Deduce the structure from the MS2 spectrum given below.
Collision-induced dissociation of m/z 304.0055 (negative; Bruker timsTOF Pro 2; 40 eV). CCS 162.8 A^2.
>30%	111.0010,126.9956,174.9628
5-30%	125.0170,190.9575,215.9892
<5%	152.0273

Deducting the [M-H]- adduct from the precursor gives 304.0055 + 1.0073 = 305.0128 Da.
66 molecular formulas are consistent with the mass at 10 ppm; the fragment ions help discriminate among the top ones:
C11H12ClNO5S +1.0 ppm, 100%
C9H11N3O5S2 -4.1 ppm, 100%
C9H9Cl2F4N3 +5.9 ppm, 100%
Fragment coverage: C11H12ClNO5S equals C9H11N3O5S2. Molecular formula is C11H12ClNO5S (+1.0 ppm, RDBE 6).
Fragment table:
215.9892 C8H7ClNO2S-, loss of C3H4O3
174.9628 C6H4ClO2S-, loss of C5H7NO3
111.0010 C6H4Cl-, loss of C5H7NO5S
So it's O=C(O)C1COCCN1S(=O)(=O)c1cccc(Cl)c1, which fits C11H12ClNO5S.
